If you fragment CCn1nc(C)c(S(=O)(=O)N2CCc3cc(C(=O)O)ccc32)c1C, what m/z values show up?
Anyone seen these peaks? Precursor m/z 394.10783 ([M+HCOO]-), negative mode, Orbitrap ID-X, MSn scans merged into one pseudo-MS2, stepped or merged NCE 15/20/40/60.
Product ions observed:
116.05088 15 C8H6N-
123.09301 3 C7H11N2-
132.04571 3 C8H6NO-
158.01568 3 C5H6N2O2S-
160.04059 5 C9H6NO2-
161.04836 40 C9H7NO2-
187.05483 14 C7H11N2O2S-
203.04968 2
304.11257 15 C15H18N3O2S-
348.10230 100 C16H18N3O4S-
